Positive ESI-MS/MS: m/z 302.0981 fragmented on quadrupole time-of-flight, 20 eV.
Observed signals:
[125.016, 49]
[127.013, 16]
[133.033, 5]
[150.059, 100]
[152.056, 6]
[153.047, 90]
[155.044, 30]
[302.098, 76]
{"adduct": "[M+H]+", "formula": "C14H20ClNO2S", "smiles": "c1cc(CC(C)NCC2CCCS2(=O)=O)ccc1Cl"}
